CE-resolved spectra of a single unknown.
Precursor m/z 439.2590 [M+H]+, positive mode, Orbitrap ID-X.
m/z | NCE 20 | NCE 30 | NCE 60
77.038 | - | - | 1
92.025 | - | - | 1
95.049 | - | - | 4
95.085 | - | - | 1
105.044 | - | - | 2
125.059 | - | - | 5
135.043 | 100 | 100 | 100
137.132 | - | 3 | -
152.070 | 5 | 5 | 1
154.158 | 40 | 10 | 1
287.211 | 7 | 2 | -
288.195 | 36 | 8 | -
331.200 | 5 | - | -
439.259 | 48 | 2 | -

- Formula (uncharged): C26H34N2O4
- Exam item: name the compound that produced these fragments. 4-methoxy-N-(3-{[(4-methoxybenzoyl)amino]methyl}-3,5,5-trimethylcyclohexyl)benzamide
- Suggested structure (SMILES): c1cc(OC)ccc1C(=O)NCC1(C)CC(NC(=O)c2ccc(OC)cc2)CC(C)(C)C1
